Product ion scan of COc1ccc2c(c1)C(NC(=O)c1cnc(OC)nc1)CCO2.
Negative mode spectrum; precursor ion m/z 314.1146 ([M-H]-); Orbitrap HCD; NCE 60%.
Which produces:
m/z,Abundance
41.998,10
79.030,2
94.017,8
95.025,40
108.021,26
109.040,5
133.017,12
134.024,100
256.037,7
271.060,10
